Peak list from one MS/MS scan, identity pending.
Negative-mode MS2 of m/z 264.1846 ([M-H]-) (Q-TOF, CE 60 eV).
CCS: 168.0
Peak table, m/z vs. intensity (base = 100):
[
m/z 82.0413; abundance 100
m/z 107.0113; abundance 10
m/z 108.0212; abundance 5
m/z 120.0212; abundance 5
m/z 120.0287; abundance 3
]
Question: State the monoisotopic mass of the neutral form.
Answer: 265.1903
Question: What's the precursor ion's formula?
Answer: C13H22N5O-
Question: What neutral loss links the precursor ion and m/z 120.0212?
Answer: C8H20N2
Question: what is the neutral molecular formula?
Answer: C13H23N5O
Question: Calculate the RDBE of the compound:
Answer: 5
Question: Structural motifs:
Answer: tertiary amine; urea; piperazine; pyrazole
Question: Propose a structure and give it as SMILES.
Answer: CCCn1nccc1NC(=O)N1CCN(C)CC1C
